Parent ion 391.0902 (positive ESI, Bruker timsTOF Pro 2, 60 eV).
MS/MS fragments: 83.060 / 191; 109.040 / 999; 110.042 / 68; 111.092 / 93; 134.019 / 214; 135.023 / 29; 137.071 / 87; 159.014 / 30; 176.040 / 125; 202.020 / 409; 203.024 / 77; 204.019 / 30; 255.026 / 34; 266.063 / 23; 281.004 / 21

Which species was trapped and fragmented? [M+H]+
Annotate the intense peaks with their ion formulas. 255.026 C10H11N2O2S2+, 202.020 C10H6N2OS+, 176.040 C9H8N2S+, 137.071 C7H9N2O+, 111.092 C6H11N2+, 109.040 C5H5N2O+, 83.060 C4H7N2+
Interpret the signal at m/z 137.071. C7H9N2O+
Which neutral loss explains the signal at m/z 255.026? C7H8N2O
Which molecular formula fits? C17H18N4O3S2
Translate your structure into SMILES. c1(C(=O)Nc2nc(-c3ccc(S(C)(=O)=O)cc3)cs2)cc(C)nn1CC
